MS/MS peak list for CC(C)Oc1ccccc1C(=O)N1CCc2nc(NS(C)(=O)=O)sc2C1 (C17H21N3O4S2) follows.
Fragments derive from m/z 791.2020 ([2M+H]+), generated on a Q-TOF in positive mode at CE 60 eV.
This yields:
+++ (>30%): 234.0376. ++ (5-30%): 138.0538 139.0334 145.0654 163.0966.
CCS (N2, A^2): 268.1
